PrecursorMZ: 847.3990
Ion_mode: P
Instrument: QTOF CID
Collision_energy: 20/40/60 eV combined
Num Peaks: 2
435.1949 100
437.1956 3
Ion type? [2M+Na]+. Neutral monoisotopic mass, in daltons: 412.2045. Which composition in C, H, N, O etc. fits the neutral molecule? C21H28N6OS. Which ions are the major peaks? 435.1949 C21H28N6NaOS+.
